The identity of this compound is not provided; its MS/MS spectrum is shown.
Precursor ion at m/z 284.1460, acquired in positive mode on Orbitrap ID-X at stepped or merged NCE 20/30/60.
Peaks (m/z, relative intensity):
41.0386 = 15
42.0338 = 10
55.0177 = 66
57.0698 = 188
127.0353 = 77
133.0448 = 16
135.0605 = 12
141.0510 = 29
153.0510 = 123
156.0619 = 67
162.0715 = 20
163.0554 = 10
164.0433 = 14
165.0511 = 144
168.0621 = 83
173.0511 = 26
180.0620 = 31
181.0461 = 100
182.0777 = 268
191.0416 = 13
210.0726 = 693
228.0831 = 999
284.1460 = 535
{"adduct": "[M+H]+", "formula": "C15H19F2NO2", "smiles": "CC(C)(C)N1CC(C(=O)O)C(c2ccc(F)cc2F)C1"}
